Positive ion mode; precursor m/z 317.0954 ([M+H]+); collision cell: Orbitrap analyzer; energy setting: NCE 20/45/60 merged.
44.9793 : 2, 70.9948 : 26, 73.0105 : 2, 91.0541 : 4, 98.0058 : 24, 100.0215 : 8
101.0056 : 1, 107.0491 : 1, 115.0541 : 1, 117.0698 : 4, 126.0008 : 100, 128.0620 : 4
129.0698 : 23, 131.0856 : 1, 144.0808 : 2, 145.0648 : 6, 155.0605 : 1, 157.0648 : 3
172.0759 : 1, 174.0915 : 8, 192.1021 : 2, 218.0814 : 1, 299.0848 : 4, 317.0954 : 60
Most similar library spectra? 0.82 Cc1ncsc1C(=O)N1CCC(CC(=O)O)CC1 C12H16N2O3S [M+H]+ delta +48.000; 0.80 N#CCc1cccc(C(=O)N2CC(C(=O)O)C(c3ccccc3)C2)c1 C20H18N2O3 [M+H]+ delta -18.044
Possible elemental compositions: C16H16N2O3S (-0.1 ppm), C11H19F2O6P (-1.9 ppm), C19H12F4 (+1.9 ppm), C8H20N4O5S2 (+1.9 ppm), C17H9FN6 (+2.7 ppm); 33 CHNOPSFCl formulas within 5 ppm
Elemental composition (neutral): C16H16N2O3S
Any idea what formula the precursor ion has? C16H17N2O3S+
Give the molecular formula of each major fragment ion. 174.0915 C11H12NO+; 145.0648 C10H9O+; 129.0698 C10H9+; 128.0620 C10H8+; 126.0008 C5H4NOS+; 100.0215 C4H6NS+; 98.0058 C4H4NS+; 91.0541 C7H7+
Canonical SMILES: Cc1ncsc1C(=O)N1CC(C(=O)O)C(c2ccccc2)C1
